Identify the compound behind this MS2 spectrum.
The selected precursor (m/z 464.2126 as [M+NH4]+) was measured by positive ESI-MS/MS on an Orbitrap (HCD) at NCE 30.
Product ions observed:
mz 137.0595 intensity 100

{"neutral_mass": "446.1788", "precursor_ion": "C20H34NO11+", "fragments": "137.0595 C8H9O2+", "formula": "C20H30O11", "rdbe": "6", "class": "Benzene and substituted derivatives", "groups": "ester; alcohol; methoxy; glycoside; benzene ring", "smiles": "CCC(C)(O)C(O)C(=O)OCc1ccc(OC2OC(CO)C(O)C(O)C2O)c(OC)c1"}
